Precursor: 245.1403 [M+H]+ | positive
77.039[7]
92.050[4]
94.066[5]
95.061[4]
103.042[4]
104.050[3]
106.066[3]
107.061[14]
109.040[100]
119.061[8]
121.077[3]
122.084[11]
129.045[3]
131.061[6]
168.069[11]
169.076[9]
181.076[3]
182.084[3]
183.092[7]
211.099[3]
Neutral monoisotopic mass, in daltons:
244.1324
Which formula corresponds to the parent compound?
C13H16N4O
Connectivity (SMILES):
Cc1cc(C(=O)Nc2ccccc2N(C)C)[nH]n1
MS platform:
Bruker timsTOF Pro 2
Energy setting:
60 eV
Collision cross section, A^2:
154.9
